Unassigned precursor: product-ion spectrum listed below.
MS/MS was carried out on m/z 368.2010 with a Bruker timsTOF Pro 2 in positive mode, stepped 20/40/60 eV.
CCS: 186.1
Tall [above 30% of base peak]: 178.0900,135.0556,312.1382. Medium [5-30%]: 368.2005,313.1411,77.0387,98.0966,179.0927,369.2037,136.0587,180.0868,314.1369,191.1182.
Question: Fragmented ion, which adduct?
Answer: [M+H]+
Question: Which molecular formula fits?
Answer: C18H29N3O3S
Question: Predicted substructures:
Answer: amide; sulfone; pyrazole
Question: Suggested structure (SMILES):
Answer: CN(C(=O)c1cc(C2CC2)n(C(C)(C)C)n1)C1CCCC1S(C)(=O)=O
Question: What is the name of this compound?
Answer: 1-tert-butyl-5-cyclopropyl-N-(2-methanesulfonylcyclopentyl)-N-methyl-1H-pyrazole-3-carboxamide
